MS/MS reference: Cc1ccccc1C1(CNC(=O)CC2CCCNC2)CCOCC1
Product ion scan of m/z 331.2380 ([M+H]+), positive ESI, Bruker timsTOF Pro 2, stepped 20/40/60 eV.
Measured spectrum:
tall (30-100%): 126.0920 [C7H12NO+], 331.2400 [C20H31N2O2+]. medium (5-30%): 105.0705 [C8H9+], 143.0862 [C11H11+], 171.1176 [C13H15+], 206.1546 [C13H20NO+]. short (0-5%): 108.0813 [C7H10N+], 128.0625 [C10H8+].
